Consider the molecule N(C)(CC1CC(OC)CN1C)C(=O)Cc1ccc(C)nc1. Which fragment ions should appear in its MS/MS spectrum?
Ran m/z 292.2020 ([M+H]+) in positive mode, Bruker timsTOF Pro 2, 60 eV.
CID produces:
| m/z | rel. int. |
|---|---|
| 77.040 | 40 |
| 79.055 | 27 |
| 80.051 | 25 |
| 94.066 | 23 |
| 96.082 | 44 |
| 106.066 | 84 |
| 128.108 | 23 |
| 134.061 | 100 |
